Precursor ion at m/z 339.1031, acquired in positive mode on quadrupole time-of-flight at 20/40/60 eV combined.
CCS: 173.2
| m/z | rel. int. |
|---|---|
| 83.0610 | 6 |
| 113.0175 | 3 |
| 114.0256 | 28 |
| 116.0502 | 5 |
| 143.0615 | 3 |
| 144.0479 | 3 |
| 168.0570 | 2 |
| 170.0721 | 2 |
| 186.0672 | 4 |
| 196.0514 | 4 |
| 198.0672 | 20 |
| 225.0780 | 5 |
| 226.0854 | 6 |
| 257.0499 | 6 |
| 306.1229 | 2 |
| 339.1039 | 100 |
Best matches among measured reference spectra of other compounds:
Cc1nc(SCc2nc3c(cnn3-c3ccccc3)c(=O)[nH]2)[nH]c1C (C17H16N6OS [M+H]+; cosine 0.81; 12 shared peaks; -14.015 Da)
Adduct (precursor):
[M+H]+
Candidate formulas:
C16H14N6OS (+2.5 ppm), C8H15F5N6OS (+3.0 ppm), C10H21F3N2O3S2 (+3.7 ppm), C21H16F2S (+5.2 ppm); 93 CHNOPSFCl formulas within 10 ppm
Which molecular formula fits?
C16H14N6OS
Fragment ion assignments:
257.0499 C12H9N4OS+; 226.0854 C12H10N4O+; 225.0780 C12H9N4O+; 196.0514 C11H6N3O+; 114.0256 C4H6N2S+; 113.0175 C4H5N2S+; 83.0610 C4H7N2+
Compound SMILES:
Cn1ccnc1SCc1nc2c(cnn2-c2ccccc2)c(=O)[nH]1
Can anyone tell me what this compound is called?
6-{[(1-methyl-1H-imidazol-2-yl)sulfanyl]methyl}-1-phenyl-1H,4H,5H-pyrazolo[3,4-d]pyrimidin-4-one
